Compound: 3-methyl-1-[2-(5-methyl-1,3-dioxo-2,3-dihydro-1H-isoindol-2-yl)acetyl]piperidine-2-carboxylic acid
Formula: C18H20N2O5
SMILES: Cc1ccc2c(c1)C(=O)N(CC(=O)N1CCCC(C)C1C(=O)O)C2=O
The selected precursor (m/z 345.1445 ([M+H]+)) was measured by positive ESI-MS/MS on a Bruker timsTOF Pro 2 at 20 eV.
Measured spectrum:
tall: m/z 98.0972 [C6H12N+],174.0556 [C10H8NO2+],299.1394 [C17H19N2O3+]
medium: m/z 144.1030 [C7H14NO2+],327.1343 [C18H19N2O4+],345.1452 [C18H21N2O5+]
short: m/z 202.0508 [C11H8NO3+]
CCS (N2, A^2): 179.2
